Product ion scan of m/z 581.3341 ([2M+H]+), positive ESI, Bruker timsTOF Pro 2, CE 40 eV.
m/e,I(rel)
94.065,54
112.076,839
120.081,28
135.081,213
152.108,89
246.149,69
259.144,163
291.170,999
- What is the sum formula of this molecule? C16H22N2O3
- Exercise: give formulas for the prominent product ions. 291.170 C16H23N2O3+, 135.081 C9H11O+, 112.076 C6H10NO+
- What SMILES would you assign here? COCc1ccc(CNC(=O)C2CC3OCCC3N2)cc1
